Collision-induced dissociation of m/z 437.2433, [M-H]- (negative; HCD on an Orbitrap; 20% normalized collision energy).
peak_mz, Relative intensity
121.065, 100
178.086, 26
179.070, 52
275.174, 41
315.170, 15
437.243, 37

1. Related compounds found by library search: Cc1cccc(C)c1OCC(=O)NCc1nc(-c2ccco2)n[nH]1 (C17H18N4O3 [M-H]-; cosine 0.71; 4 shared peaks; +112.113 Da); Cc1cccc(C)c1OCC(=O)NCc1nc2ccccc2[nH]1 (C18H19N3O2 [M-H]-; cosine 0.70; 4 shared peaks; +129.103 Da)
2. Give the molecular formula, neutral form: C26H34N2O4
3. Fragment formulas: 315.170 C18H23N2O3-, 275.174 C16H23N2O2-, 178.086 C10H12NO2-, 121.065 C8H9O-
4. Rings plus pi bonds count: 11
5. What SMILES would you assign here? Cc1ccc(C)c(OCC(=O)NC2CCCCC2NC(=O)COc2cc(C)ccc2C)c1
